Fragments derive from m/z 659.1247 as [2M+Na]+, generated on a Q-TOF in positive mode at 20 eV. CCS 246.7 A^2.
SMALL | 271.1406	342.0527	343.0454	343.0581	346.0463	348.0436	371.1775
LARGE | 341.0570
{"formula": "C15H14N2O4S", "fragments": "341.0570 C15H14N2NaO4S+"}
